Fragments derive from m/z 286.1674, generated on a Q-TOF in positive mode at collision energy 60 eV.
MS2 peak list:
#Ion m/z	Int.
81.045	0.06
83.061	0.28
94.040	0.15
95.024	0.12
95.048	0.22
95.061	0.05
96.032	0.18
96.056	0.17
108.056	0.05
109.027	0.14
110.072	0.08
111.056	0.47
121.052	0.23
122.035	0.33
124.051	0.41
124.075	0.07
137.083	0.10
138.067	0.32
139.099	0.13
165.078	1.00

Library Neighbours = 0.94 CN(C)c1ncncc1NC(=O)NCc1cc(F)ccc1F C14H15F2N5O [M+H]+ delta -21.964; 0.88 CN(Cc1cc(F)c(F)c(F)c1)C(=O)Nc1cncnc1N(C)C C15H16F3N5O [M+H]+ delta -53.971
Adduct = [M+H]+
Neutral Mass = 285.1590
Formula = C15H19N5O
Smiles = C(C)(NC(=O)Nc1cncnc1N(C)C)c1ccccc1
